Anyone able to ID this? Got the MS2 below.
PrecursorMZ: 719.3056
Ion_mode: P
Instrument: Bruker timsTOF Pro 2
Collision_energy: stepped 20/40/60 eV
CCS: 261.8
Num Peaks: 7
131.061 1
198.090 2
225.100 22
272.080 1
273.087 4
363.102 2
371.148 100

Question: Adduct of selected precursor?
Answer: [2M+Na]+
Question: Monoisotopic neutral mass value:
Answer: 348.1586
Question: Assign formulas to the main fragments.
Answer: 371.148 C20H20N4NaO2+; 225.100 C12H14N2NaO+
Question: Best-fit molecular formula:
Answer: C20H20N4O2
Question: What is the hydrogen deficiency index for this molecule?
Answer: 13
Question: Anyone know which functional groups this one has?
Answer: amide, aniline nitrogen, benzene ring, pyrrolidine
Question: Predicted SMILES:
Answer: O=C(c1cccc(NCc2noc(-c3ccccc3)n2)c1)N1CCCC1
